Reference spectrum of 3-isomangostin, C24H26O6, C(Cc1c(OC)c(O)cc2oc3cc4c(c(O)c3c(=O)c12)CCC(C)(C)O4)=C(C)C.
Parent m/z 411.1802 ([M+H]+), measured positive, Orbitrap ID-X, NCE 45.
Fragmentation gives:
peakList = {271.0599: (5, "C15H11O5+"), 299.0548: (100, "C16H11O6+"), 322.0828: (4, "C19H14O5+"), 337.1067: (10, "C20H17O5+"), 355.1169: (91, "C20H19O6+"), 411.1792: (4, "C24H27O6+")}
